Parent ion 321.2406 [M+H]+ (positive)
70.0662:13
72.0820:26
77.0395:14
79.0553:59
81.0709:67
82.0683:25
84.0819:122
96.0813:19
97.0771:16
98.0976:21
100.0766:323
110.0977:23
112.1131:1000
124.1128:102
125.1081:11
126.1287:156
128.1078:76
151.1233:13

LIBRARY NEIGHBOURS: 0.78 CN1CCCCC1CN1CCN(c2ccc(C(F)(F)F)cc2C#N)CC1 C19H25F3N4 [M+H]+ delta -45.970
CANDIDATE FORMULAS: C16H28N6O (+2.7 ppm), C15H33ClN4O (-3.0 ppm), C16H36N2S2 (+4.2 ppm), C20H32O3 (-5.7 ppm); 13 CHNOPSFCl formulas within 10 ppm
FORMULA: C16H28N6O
PRECURSOR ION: C16H29N6O+
GROUPS: tertiary amine, piperidine, morpholine
SMILES: C1CCN(C(C)c2nnnn2C2CC2)C(CN2CCOCC2)C1
NAME: 4-({1-[1-(1-cyclopropyl-1H-1,2,3,4-tetrazol-5-yl)ethyl]piperidin-2-yl}methyl)morpholine
INSTRUMENT: Bruker timsTOF Pro 2
COLLISION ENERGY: 60 eV
CCS: 174.2
